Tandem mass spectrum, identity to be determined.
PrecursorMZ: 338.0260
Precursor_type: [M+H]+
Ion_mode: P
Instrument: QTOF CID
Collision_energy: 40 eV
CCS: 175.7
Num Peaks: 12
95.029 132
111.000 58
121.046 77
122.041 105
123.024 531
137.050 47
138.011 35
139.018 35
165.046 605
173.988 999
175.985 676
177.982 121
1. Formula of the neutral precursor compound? C15H10Cl2FN3O
2. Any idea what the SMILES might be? Fc1ccc(-c2nnc(CNc3cc(Cl)ccc3Cl)o2)cc1
